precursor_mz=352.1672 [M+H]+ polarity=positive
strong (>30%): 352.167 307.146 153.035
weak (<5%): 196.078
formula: C17H22FN3O4
neutral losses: CH3NO (formamide (or NH3 + CO)) to 307.146
smiles: COc1ccc(F)cc1C(=O)N1CCN(C2(C(N)=O)CCOC2)CC1
instrument: Bruker timsTOF Pro 2
collision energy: 20 eV
ccs: 181.2
